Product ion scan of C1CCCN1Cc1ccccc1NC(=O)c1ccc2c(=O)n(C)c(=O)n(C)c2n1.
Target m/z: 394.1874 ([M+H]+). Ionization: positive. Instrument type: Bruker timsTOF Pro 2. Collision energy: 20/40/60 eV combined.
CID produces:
323.115 999 C17H15N4O3+
394.188 887 C21H24N5O3+
190.062 457 C9H8N3O2+
133.040 317
132.045 148 C8H6NO+
266.093 122
204.077 88
295.119 74 C16H15N4O2+
176.083 73 C9H10N3O+
105.045 61
147.056 61 C8H7N2O+
238.098 60
106.029 55
106.066 51 C7H8N+
72.081 49 C4H10N+
210.103 42
CCS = 198.5
